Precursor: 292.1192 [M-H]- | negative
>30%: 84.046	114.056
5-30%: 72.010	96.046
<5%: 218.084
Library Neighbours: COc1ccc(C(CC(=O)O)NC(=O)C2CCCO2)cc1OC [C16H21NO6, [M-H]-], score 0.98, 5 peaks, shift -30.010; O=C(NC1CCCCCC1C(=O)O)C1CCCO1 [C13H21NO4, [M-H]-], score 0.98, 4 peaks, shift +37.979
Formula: C15H19NO5
Fragments: 114.056 C5H8NO2-; 96.046 C5H6NO-; 84.046 C4H6NO-; 72.010 C2H2NO2-
Smiles: COc1ccc(C(CC(=O)O)NC(=O)C2CCCO2)cc1
Name: 3-(4-methoxyphenyl)-3-{[(2S)-oxolan-2-yl]formamido}propanoic acid
Instrument: Bruker timsTOF Pro 2
Collision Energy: 40 eV
Ccs: 174.2
